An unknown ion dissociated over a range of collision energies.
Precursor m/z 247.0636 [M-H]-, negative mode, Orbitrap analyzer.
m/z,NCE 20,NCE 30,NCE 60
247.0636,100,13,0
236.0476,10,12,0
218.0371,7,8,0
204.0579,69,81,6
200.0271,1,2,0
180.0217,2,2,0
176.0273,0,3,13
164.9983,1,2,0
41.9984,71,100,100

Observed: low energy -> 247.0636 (C13H12ClN2O-) base peak; high energy -> 41.9984 (CNO-) base peak.
- Major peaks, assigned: 204.0579 C12H11ClN-, 176.0273 C10H7ClN-, 41.9984 CNO-
- Proposed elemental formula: C13H13ClN2O
- Classification: Carbazoles
- Can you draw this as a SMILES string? NC(=O)C1CCCc2c1[nH]c1ccc(Cl)cc21
